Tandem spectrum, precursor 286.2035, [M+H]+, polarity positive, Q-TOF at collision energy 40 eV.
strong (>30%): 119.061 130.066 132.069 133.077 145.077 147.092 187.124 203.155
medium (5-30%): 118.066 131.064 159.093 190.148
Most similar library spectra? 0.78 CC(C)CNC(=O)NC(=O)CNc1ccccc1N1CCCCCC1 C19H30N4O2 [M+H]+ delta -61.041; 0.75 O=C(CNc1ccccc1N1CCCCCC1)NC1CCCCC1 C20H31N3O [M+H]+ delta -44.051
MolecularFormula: C16H23N5
Annotate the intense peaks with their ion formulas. 147.092 C9H11N2+, 130.066 C9H8N+, 119.061 C7H7N2+
RDBE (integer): 8
In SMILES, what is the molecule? Cn1nncc1CNc1ccccc1N1CCCCCC1
What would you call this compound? 2-(azepan-1-yl)-N-[(1-methyl-1H-1,2,3-triazol-5-yl)methyl]aniline
